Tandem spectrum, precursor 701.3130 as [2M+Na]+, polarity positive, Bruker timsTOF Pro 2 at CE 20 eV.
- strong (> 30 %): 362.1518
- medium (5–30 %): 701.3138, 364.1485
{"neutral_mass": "339.1617", "formula": "C16H25N3O3S"}
